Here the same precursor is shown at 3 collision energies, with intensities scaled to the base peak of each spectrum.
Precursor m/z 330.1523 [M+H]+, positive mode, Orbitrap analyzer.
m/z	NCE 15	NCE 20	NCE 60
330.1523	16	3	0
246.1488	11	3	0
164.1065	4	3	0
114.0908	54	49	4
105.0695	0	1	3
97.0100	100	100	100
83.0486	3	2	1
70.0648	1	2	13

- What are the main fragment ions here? 246.1488 C15H20NO2+; 114.0908 C6H12NO+; 97.0100 C5H5S+; 70.0648 C4H8N+
- Based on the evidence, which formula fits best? C19H23NO2S
- Resolved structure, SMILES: O=C(CCc1ccccc1)N(Cc1cccs1)C1CCOCC1
